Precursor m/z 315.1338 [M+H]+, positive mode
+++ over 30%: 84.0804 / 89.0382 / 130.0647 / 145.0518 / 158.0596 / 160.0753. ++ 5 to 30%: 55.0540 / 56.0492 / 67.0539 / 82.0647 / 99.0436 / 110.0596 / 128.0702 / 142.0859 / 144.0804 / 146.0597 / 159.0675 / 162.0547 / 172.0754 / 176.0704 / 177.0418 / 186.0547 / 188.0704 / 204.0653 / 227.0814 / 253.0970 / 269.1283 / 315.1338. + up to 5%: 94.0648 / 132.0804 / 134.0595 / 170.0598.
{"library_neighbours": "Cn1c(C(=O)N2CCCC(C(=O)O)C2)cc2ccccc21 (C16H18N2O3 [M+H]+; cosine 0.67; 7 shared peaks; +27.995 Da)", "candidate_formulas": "C15H20F2N2OS (+0.3 ppm), C17H18N2O4 (-0.4 ppm), C13H25F2O2PS (-5.0 ppm); 23 CHNOPSFCl formulas within 5 ppm", "formula": "C17H18N2O4", "smiles": "C(=O)(c1cc(=O)c2ccccc2n1C)N1CCCC(C(=O)O)C1", "instrument": "Orbitrap ID-X", "collision_energy": "NCE 60%"}
